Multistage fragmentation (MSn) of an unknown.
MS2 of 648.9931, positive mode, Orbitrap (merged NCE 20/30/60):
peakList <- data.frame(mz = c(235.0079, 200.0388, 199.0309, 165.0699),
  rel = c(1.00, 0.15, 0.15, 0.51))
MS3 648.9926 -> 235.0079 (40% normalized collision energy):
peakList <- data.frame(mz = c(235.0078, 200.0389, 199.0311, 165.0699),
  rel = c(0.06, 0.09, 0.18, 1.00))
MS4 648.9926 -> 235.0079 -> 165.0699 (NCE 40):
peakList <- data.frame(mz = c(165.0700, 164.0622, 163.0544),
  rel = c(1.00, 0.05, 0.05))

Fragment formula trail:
C31H23Cl6N2O+ -(C18H14Cl4N2O)-> C13H9Cl2+ -(Cl2)-> C13H9+
- State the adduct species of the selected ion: [M]+
- what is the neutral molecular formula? C31H23Cl6N2O+
- Compound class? Benzene and substituted derivatives / Diphenylmethanes
- What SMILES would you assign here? Clc1ccc(C(c2ccc(Cl)cc2)n2cc[n+](CC(OCc3ccc(Cl)cc3Cl)c3ccc(Cl)cc3Cl)c2)cc1
- Proper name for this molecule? Calmidazolium
